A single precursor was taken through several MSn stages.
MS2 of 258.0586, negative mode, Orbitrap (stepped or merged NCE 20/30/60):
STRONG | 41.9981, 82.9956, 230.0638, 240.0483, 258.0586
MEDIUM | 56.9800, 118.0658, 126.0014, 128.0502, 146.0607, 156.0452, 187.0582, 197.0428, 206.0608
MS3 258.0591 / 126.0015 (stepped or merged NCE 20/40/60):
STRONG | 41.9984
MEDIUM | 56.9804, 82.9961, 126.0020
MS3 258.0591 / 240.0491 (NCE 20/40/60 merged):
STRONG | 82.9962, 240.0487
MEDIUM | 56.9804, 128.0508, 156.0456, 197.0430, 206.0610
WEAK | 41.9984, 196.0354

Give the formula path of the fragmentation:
C14H12NO2S-, minus C9H8O gives C5H4NOS-
C14H12NO2S-, minus H2O gives C14H10NOS-
{"adduct": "[M-H]-", "formula": "C14H13NO2S", "smiles": "O=C(NC1c2ccccc2CC1O)c1ccsc1"}
